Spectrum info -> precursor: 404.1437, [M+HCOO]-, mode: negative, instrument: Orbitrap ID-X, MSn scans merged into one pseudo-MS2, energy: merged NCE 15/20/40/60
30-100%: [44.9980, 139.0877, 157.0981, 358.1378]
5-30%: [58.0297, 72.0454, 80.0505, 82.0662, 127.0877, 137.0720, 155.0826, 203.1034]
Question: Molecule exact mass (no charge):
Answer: 359.1457
Question: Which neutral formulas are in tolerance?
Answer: C16H20F3N3O3 (-0.5 ppm), C18H24ClF2NO2 (-2.4 ppm), C19H22FN3OS (-3.5 ppm), C13H21F4N3O4 (-3.7 ppm), C24H22ClN (+4.0 ppm); 37 CHNOPSFCl formulas within 5 ppm
Question: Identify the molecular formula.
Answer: C16H20F3N3O3
Question: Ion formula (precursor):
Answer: C17H21F3N3O5-
Question: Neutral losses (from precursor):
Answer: CH2O2 (formic acid from the adduct) to 358.1378
Question: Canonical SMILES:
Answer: CNC(=O)CC1CN(C(=O)NCc2cccc(C(F)(F)F)c2)CC1O
